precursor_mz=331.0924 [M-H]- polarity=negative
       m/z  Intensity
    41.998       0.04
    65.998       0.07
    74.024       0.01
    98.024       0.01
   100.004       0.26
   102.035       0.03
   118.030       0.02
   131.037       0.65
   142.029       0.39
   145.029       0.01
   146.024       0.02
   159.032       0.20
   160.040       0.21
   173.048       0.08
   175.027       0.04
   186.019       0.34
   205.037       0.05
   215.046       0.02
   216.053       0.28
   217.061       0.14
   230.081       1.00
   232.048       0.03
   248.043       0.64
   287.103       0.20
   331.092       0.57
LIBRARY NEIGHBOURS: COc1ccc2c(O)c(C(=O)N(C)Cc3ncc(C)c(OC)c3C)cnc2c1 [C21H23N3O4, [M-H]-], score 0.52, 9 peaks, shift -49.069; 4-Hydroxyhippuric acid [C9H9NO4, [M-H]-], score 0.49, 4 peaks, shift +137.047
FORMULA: C16H16N2O6
CLASS: Organic acids and derivatives > Carboxylic acids and derivatives > Amino acids, peptides, and analogues
GROUPS: carboxylic acid; amide; benzene ring; pyridine
NAME: Desidustat
SMILES: O=C(O)CNC(=O)c1c(O)c2ccccc2n(OCC2CC2)c1=O
INSTRUMENT: Orbitrap ID-X
COLLISION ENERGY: NCE 15/20/60 merged
